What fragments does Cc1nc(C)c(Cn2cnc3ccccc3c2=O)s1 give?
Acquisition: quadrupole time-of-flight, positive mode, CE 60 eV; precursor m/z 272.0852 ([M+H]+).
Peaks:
mz	intensity	ion
126.038	1000	C6H8NS+
85.010	497
102.034	475
129.045	400	C8H5N2+
147.055	233	C8H7N2O+
70.995	197
68.050	168
197.072	120
130.029	86	C8H4NO+
130.041	76
104.050	57
77.039	55	C6H5+
92.050	53
86.018	48
120.045	36
75.023	35
93.058	28
128.034	27
131.062	27	C8H7N2+
94.066	24
